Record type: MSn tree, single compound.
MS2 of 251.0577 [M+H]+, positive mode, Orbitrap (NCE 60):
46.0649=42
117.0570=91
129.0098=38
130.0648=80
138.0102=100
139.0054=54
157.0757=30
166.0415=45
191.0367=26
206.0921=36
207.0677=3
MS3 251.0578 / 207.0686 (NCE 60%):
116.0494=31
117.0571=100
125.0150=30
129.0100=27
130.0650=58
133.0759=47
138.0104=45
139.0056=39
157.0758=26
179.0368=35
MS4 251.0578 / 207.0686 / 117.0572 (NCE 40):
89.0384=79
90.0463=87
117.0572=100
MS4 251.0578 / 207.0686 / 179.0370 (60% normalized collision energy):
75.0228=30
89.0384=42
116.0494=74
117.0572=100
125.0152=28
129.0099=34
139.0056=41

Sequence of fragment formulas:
C12H12ClN2O2+, minus CO2 gives C11H12ClN2+, minus C2H4 gives C9H8ClN2+
Q: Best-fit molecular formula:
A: C12H11ClN2O2
Q: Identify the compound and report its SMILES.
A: CCc1c(C(=O)O)cnn1-c1ccccc1Cl
